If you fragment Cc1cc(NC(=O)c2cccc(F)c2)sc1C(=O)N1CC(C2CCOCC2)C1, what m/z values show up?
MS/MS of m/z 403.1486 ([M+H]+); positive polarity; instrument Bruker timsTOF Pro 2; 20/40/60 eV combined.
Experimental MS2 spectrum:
95.0298 13 C6H4F+
123.0249 60 C7H4FO+
168.1028 2
262.0344 60 C13H9FNO2S+
403.1504 100 C21H24FN2O3S+
